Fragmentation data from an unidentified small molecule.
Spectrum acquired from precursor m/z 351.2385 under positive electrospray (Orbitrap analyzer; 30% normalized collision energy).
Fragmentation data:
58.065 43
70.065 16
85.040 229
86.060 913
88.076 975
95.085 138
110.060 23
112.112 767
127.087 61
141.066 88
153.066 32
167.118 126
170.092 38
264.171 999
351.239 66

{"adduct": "[M+H]+", "neutral_mass": "350.2318", "formula": "C18H30N4O3", "rdbe": "6", "smiles": "C(C)c1onc(C)c1NC(=O)NCC1(N2CCOCC2)CCCCC1"}
